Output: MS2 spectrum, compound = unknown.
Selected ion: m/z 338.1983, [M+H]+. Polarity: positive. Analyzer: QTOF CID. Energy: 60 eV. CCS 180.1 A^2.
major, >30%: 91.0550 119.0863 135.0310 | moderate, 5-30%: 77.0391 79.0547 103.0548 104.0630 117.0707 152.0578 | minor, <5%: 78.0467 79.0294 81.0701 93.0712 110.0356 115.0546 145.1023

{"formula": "C19H23N5O", "smiles": "Cc1ccc(C2(CNc3nc4[nH]ncc4c(=O)[nH]3)CCCC2)c(C)c1", "name": "6-({[1-(2,4-dimethylphenyl)cyclopentyl]methyl}amino)-1H,4H,7H-pyrazolo[3,4-d]pyrimidin-4-one"}
